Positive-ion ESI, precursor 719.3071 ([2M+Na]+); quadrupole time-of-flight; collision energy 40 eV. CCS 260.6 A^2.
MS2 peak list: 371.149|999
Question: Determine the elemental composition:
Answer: C20H20N4O2
Question: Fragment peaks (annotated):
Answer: 371.149 C20H20N4NaO2+
Question: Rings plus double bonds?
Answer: 13
